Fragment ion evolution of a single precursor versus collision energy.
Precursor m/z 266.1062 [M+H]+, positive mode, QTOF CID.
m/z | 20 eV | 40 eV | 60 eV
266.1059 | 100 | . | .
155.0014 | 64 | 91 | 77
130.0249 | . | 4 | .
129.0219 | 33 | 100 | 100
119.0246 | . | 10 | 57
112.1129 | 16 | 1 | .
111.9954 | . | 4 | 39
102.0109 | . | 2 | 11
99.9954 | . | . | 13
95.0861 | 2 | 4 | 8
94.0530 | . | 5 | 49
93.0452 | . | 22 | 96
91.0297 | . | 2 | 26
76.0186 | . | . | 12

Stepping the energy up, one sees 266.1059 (C13H17ClN3O+) lose its lead to 129.0219 (C5H6ClN2+).
Label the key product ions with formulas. 155.0014 C6H4ClN2O+; 129.0219 C5H6ClN2+; 119.0246 C6H3N2O+; 112.1129 C7H14N+; 111.9954 C5H3ClN+; 94.0530 C5H6N2+; 93.0452 C5H5N2+; 91.0297 C5H3N2+
Chemical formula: C13H16ClN3O
SMILES: O=C(Nc1cncc(Cl)c1)NC12CCC(CC1)C2
